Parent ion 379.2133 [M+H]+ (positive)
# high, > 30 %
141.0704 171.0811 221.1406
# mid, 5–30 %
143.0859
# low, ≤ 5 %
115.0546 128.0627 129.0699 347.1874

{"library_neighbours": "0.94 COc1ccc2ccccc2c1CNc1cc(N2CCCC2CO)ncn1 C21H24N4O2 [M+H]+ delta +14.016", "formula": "C22H26N4O2", "smiles": "COc1ccc2ccccc2c1CNc1cc(N2CCCC(CO)C2)ncn1", "instrument": "Bruker timsTOF Pro 2", "collision_energy": "40 eV", "ccs": "195.2"}
